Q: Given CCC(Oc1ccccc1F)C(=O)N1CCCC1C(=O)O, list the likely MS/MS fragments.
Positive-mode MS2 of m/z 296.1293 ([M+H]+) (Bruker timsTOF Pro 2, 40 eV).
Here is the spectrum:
+++ (above 30% of base peak)	153.0715 125.0403 111.0247 70.0661
++ (5-30%)	124.0761 116.0713 114.0556 113.0402 97.0456 95.0300 83.0300
+ (below 5%)	170.0817 140.1073 128.0710 105.0705 77.0395
